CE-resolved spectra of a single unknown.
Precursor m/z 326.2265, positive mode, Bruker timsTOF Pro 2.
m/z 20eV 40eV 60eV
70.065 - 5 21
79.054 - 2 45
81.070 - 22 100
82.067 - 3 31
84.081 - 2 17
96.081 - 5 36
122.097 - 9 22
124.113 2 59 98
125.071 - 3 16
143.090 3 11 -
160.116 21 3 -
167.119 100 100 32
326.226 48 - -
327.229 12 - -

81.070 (C6H9+) becomes the base peak at high energy, while 167.119 (C9H15N2O+) holds that role at low energy.
Q: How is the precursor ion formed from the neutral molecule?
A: [M+H]+
Q: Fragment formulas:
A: 167.119 C9H15N2O+; 160.116 C8H18NS+; 143.090 C8H15S+; 125.071 C6H9N2O+; 124.113 C8H14N+; 122.097 C8H12N+; 96.081 C6H10N+; 84.081 C5H10N+
Q: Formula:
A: C17H31N3OS
Q: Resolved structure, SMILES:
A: CCSC1CCCCC1NC(=O)NC1CCN(C2CC2)CC1
Q: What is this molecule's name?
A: 1-(1-cyclopropylpiperidin-4-yl)-3-[2-(ethylsulfanyl)cyclohexyl]urea
